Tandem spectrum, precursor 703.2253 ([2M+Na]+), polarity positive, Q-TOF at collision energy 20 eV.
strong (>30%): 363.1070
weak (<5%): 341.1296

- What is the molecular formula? C17H16N4O4
